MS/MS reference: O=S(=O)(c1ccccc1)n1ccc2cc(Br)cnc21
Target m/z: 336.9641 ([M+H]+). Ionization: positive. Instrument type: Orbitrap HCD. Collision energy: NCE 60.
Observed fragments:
big peaks: 195.963
mid-size peaks: 95.049,105.044,135.055,210.950
small peaks: 77.038,117.044
